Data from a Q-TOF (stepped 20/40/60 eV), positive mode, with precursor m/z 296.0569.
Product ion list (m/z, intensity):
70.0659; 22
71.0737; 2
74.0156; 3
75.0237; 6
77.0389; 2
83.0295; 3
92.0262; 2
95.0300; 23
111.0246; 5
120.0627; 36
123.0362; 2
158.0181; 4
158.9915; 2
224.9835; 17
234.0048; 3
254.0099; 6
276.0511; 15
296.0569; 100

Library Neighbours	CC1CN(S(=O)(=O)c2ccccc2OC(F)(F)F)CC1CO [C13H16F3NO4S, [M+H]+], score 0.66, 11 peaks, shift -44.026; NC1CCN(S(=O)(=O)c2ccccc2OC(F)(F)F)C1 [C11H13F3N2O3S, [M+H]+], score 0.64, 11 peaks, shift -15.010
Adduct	[M+H]+
Formula	C11H12F3NO3S
Fragments	276.0511 C11H12F2NO3S+, 254.0099 C8H7F3NO3S+, 234.0048 C8H6F2NO3S+, 224.9835 C7H4F3O3S+, 70.0659 C4H8N+
Smiles	O=S(=O)(c1ccccc1OC(F)(F)F)N1CCCC1
